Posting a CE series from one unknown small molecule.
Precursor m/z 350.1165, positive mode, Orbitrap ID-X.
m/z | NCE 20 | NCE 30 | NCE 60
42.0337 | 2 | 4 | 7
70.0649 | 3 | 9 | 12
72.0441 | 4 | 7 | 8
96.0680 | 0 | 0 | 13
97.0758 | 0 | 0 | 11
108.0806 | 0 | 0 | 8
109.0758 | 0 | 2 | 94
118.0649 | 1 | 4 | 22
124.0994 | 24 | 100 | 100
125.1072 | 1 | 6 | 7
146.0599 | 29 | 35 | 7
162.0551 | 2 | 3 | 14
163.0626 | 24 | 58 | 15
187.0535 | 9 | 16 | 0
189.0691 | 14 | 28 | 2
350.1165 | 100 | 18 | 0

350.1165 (C16H20N3O4S+) is most intense at low collision energy but is overtaken by 124.0994 (C7H12N2+) at high collision energy.
1. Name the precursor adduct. [M+H]+
2. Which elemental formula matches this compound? C16H19N3O4S
3. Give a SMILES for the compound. c1(C)c(S(=O)(=O)N2CCc3cc(C(=O)O)ccc32)c(C)nn1CC
